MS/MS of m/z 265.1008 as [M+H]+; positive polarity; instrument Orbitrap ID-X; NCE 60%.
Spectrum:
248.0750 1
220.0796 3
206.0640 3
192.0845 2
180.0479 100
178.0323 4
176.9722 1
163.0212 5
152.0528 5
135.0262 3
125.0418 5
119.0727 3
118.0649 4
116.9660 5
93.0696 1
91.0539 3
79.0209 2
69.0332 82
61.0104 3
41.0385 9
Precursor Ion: C13H17N2O2S+
Fragments: 180.0479 C9H10NOS+, 163.0212 C9H7OS+, 152.0528 C8H10NS+, 69.0332 C4H5O+, 41.0385 C3H5+
Formula: C13H16N2O2S
Class: Thiophene carboxylic acids and derivatives
Groups: amide, thiophene
Smiles: NC(=O)c1c(NC(=O)C2CC2)sc2c1CCCC2
